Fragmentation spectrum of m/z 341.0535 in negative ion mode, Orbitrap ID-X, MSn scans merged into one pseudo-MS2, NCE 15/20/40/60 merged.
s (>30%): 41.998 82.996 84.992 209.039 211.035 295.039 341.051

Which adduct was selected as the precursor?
[M+Cl]-
Exact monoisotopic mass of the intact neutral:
306.0838
Based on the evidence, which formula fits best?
C15H15FN2O2S
Any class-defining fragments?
41.998 = cyanate
Assigned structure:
s1cccc1C(=O)NCCCNC(=O)c1ccccc1F
Name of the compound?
N-(3-{[(2-fluorophenyl)carbonyl]amino}propyl)thiophene-2-carboxamide
